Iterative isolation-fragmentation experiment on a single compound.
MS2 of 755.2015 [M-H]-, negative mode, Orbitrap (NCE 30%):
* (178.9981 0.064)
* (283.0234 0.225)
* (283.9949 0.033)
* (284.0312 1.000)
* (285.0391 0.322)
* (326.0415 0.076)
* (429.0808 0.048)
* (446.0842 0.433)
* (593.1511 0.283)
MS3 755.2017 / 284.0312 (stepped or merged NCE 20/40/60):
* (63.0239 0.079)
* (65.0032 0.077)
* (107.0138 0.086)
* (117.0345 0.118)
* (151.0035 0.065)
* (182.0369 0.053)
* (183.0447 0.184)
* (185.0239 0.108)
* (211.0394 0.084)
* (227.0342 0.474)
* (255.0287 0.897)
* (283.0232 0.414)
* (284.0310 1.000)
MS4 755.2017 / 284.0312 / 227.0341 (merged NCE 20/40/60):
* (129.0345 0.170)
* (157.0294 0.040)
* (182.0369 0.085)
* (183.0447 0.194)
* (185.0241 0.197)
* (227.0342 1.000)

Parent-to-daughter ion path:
C33H39O20-, minus C18H31O14 gives C15H8O6-
formula	C33H40O20
class	Flavonoid glycosides
smiles	CC1OC(OC2C(Oc3c(-c4ccc(O)cc4)oc4cc(OC5OC(CO)C(O)C(O)C5O)cc(O)c4c3=O)OC(CO)C(O)C2O)C(O)C(O)C1O
name	Kaempferol 3-O-neohesperidoside 7-O-glucoside
reported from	Blackstonia perfoliata, Allium ursinum, Allium neapolitanum
